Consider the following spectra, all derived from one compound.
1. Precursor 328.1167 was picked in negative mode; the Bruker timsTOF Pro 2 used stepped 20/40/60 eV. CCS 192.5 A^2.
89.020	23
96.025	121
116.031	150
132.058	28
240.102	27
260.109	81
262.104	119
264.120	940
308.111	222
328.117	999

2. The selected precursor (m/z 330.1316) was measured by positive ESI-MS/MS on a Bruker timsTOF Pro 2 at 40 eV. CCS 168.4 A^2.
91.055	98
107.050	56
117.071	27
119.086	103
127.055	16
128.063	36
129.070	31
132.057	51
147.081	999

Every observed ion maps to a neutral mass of 329.1240 from 328.1167 as [M-H]-, 329.1243 from 330.1316 as [M+H]+.
Determine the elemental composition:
C16H18F3NO3
Major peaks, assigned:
from the [M+H]+ precursor, 132.057 C9H8O+; 129.070 C10H9+
What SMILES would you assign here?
O=C(O)C1CN(CCc2ccc3c(c2)CCO3)CC1C(F)(F)F
